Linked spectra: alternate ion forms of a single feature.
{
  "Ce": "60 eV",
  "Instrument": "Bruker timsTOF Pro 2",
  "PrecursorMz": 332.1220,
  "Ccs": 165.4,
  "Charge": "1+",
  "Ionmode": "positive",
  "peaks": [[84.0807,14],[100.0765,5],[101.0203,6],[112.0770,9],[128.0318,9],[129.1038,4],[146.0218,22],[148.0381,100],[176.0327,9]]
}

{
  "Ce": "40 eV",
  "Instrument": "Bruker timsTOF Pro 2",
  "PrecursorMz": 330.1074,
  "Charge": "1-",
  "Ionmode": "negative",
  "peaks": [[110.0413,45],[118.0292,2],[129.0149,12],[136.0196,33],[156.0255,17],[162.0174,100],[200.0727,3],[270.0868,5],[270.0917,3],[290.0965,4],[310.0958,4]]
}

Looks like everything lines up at 331.1147 from 332.1220 as [M+H]+; 331.1147 from 330.1074 as [M-H]- neutral.
FORMULA: C14H16F3N3O3
FRAGMENTS: from the [M-H]- precursor, 290.0965 C14H13FN3O3-; 270.0868 C12H11F3N3O-; 162.0174 C6H3F3NO-
SMILES: NC(=O)C1CCCN(C(=O)Cn2cc(C(F)(F)F)ccc2=O)C1
